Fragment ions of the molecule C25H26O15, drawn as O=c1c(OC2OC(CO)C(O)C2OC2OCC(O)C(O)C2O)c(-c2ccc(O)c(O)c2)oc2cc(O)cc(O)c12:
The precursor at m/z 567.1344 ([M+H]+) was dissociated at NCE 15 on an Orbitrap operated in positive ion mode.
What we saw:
73.0281 [3%] "C3H5O2+",
85.0281 [3%] "C4H5O2+",
97.0282 [6%] "C5H5O2+",
115.0388 [12%] "C5H7O3+",
133.0494 [4%] "C5H9O4+",
211.0605 [3%] "C10H11O5+",
229.0710 [7%] "C10H13O6+",
303.0507 [100%] "C15H11O7+"
